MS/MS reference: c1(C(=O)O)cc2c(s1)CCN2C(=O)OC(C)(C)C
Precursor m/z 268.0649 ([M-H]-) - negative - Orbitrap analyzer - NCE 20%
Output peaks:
intense, over 30%	224.0741
moderate, 5 to 30%	122.0064 123.0143 124.0220 168.0117 268.0638
